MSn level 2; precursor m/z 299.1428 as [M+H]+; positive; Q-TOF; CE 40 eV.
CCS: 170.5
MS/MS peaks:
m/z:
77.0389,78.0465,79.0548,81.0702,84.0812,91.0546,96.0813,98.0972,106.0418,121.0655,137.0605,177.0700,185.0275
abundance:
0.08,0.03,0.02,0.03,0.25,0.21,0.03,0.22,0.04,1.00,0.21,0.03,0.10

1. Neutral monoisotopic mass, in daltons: 298.1351
2. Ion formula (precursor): C14H23N2O3S+
3. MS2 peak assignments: 185.0275 C8H9O3S+; 121.0655 C8H9O+; 106.0418 C7H6O+; 98.0972 C6H12N+; 91.0546 C7H7+; 84.0812 C5H10N+; 81.0702 C6H9+; 77.0389 C6H5+
4. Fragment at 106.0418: C7H6O+
5. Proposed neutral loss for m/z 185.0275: C6H14N2
6. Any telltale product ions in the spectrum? 84.0812 = tetrahydropyridinium (piperidine type); 77.0389 = phenyl
7. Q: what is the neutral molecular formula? C14H22N2O3S
8. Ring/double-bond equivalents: 5
9. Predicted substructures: methoxy, secondary amine, sulfonamide, benzene ring, piperidine
10. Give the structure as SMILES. COc1ccc(S(=O)(=O)NCC2CCCCN2)c(C)c1
